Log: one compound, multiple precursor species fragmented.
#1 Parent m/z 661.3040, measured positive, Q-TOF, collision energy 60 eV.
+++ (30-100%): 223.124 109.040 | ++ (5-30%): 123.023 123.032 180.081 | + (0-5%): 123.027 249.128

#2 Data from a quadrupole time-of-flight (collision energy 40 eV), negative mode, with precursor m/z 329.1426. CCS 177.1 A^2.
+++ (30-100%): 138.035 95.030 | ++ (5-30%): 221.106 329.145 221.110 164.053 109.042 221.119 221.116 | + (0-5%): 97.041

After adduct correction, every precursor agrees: 330.1484 from 661.3040 as [2M+H]+; 330.1499 from 329.1426 as [M-H]-.
From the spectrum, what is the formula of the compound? C17H19FN4O2
Annotate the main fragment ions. from the [M-H]- precursor, 221.110 C12H14FN2O-; 221.106 C10H13N4O2-; 164.053 C9H7FNO-; 97.041 C4H5N2O-; 95.030 C6H4F-
Molecular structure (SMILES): Cc1[nH]ncc1C(=O)N1CCCN(C(=O)c2ccc(F)cc2)CC1
State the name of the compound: 1-(4-fluorobenzoyl)-4-(5-methyl-1H-pyrazole-4-carbonyl)-1,4-diazepane
